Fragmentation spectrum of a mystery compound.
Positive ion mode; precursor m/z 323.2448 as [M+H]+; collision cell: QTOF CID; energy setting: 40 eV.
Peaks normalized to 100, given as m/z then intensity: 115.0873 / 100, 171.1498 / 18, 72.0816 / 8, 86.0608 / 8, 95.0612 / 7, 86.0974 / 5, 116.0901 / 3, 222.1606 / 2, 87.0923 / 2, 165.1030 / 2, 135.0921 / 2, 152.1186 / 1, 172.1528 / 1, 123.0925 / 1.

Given [M+H]+, one obtains M = 323.2448 - 1.0073 = 322.2375 Da.
The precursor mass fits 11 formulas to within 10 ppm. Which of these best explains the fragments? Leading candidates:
C14H31FN4O3 -1.5 ppm, 94%
C17H30N4O2 +2.0 ppm, 97%
C15H35N2O3P -3.1 ppm, 90%
C10H27FN10O +6.8 ppm, 94%
C14H34N4O2S -8.5 ppm, 88%
Result: C17H30N4O2 (+2.0 ppm, RDBE 5). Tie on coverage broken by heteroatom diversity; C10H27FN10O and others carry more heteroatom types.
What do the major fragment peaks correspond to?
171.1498 C9H19N2O+, loss of C8H12N2O
115.0873 C5H11N2O+, loss of C12H20N2O
95.0612 C5H7N2+, loss of C12H24N2O2
86.0608 C4H8NO+, loss of C13H23N3O
72.0816 C4H10N+, loss of C13H21N3O2
Fragments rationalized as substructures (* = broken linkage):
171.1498 *CN(CC)CC(=O)NC(C)(C)C
115.0873 *CN(CC)CC(=O)N*
95.0612 *C(*)c1ccnn1C
72.0816 *NC(C)(C)C
Structure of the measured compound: N-tert-butyl-2-[ethyl({[(2R,3S)-2-(1-methyl-1H-pyrazol-5-yl)oxolan-3-yl]methyl})amino]acetamide, C17H30N4O2, CCN(CC(=O)NC(C)(C)C)CC1CCOC1c1ccnn1C.
